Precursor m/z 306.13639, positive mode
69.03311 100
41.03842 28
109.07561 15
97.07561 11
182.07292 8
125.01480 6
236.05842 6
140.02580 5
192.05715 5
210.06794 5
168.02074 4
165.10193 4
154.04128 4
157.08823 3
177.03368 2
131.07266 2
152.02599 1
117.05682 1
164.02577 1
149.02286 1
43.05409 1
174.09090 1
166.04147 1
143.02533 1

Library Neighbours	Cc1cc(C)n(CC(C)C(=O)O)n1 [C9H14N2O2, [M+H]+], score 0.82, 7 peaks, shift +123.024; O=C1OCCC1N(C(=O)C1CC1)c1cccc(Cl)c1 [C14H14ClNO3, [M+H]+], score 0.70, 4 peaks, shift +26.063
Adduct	[M+H]+
Candidate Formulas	C15H20N3O2P (-0.7 ppm), C16H20ClN3O (-1.2 ppm), C9H19F4N5S (-2.0 ppm), C8H22Cl2FN7 (-2.2 ppm), C9H17ClFN9 (+3.8 ppm); 14 CHNOPSFCl formulas within 5 ppm
Formula	C16H20ClN3O
Precursor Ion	C16H21ClN3O+
Name	N-(5-chloro-2-methylphenyl)-3-(3,5-dimethyl-1H-pyrazol-1-yl)-2-methylpropanamide
Smiles	Cc1cc(C)n(CC(C)C(=O)Nc2cc(Cl)ccc2C)n1
Instrument	Orbitrap ID-X
Collision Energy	NCE 60
